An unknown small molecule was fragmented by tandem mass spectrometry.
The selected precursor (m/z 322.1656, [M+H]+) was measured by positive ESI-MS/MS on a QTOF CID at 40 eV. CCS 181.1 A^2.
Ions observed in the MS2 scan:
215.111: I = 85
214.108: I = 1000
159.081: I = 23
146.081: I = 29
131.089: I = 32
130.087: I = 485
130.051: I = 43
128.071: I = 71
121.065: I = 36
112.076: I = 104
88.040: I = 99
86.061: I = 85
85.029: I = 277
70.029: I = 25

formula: C17H23NO5
smiles: Cc1cccc(OCCCC(=O)N2CCOC(CC(=O)O)C2)c1
